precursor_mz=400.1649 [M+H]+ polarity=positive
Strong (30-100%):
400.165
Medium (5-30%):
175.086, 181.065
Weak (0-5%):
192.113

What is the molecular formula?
C24H21N3O3
Main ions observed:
181.065 C13H9O+, 175.086 C10H11N2O+
Which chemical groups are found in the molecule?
amide; benzene ring; furan; imidazole
Top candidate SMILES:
Cn1cc(-c2ccco2)nc1CCNC(=O)C1c2ccccc2Oc2ccccc21
Which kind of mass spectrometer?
Orbitrap ID-X
CE:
NCE 20%
